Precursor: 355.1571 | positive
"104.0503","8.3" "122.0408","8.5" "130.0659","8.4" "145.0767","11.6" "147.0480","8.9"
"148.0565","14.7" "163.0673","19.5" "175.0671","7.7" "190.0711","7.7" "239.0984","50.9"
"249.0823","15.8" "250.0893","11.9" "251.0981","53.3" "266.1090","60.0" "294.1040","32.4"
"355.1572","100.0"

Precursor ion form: [M+H]+
Which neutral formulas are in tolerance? C19H19FN4O2 (+1.7 ppm), C14H22N6O3S (+6.8 ppm), C17H29Cl2FO2 (-8.6 ppm); 69 CHNOPSFCl formulas within 10 ppm
Best-fit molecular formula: C19H19FN4O2
What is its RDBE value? 12
What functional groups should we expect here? urea, benzene ring, pyrazole, aryl fluoride
Annotated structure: c1(CNC(=O)NOCC)cn(-c2ccccc2)nc1-c1ccc(F)cc1
Identify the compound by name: 3-ethoxy-1-{[3-(4-fluorophenyl)-1-phenyl-1H-pyrazol-4-yl]methyl}urea
Instrument: Bruker timsTOF Pro 2
Energy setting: stepped 20/40/60 eV
CCS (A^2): 189.4
